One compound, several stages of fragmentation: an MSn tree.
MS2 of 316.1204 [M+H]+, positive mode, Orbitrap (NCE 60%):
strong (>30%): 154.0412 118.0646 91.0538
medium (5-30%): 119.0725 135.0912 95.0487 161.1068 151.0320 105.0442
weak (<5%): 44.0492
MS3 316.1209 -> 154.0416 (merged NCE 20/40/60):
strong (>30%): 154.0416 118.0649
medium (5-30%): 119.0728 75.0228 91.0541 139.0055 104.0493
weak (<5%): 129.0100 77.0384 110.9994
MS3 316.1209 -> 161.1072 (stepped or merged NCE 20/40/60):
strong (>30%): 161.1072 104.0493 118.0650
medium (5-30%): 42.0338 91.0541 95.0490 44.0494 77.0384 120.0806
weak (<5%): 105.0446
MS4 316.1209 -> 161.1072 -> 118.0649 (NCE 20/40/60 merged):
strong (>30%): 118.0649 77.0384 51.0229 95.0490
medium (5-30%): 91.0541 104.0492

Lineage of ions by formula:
C17H19ClN3O+ -(C9H10N2O)-> C8H9ClN+
C17H19ClN3O+ -(C7H6ClNO)-> C10H13N2+ -(C2H5N)-> C8H8N+
Deduce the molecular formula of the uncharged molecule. C17H18ClN3O
In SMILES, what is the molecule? CC(=NNC(=O)C(C)Nc1cccc(Cl)c1)c1ccccc1
